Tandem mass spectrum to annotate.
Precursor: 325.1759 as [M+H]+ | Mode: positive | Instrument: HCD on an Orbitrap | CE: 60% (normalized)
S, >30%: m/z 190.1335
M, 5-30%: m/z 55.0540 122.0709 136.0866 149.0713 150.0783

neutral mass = 324.1699
precursor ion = C17H21N6O+
formula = C17H20N6O
rdbe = 11
smiles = Cc1cnc(N2CCC(COc3ccc4nccn4n3)CC2)nc1
name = 2-[4-({imidazo[1,2-b]pyridazin-6-yloxy}methyl)piperidin-1-yl]-5-methylpyrimidine
